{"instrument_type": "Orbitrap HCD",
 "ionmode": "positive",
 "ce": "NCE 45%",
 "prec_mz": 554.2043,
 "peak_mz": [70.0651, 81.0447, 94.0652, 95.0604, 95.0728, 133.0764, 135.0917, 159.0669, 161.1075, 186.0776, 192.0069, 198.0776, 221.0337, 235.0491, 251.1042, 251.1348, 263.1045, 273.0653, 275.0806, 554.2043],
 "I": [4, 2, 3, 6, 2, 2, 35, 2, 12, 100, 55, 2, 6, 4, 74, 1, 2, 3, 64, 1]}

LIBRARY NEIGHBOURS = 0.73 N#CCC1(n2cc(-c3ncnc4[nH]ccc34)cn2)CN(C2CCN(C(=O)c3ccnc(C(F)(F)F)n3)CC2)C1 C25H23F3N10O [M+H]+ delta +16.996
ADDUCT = [M+H]+
NEUTRAL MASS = 553.1962
CANDIDATE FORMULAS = C15H34ClF6N9S2 (-0.2 ppm), C26H23F4N9O (+1.5 ppm), C19H40NO13PS (+2.2 ppm), C19H35ClF3N5O6S (+3.9 ppm); 228 CHNOPSFCl formulas within 5 ppm
FORMULA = C26H23F4N9O
CLASS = Pyridines and derivatives / Pyridinecarboxylic acids and derivatives
GROUPS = amide; tertiary amine; nitrile; pyridine; piperidine; pyrazole; pyrimidine
SMILES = [nH]1ccc2c(-c3cnn(C4(CC#N)CN(C5CCN(C(=O)c6ccnc(C(F)(F)F)c6F)CC5)C4)c3)ncnc12
NAME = Itacitinib
